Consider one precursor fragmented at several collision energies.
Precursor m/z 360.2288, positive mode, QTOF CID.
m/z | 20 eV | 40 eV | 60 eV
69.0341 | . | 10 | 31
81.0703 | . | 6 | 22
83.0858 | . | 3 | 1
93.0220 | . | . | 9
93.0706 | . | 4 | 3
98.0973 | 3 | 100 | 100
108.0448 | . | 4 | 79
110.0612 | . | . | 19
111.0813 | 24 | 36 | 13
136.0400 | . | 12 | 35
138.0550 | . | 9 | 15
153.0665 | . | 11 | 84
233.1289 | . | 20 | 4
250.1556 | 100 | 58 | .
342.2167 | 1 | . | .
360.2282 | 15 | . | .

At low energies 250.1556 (C13H20N3O2+) dominates the spectrum; 98.0973 (C6H12N+) does so at high energies.
Q: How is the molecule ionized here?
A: [M+H]+
Q: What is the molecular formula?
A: C20H29N3O3
Q: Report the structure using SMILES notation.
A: CCC1(C)CC1C(=O)N1CC(NC(=O)c2cncc(OC)c2)CCC1C
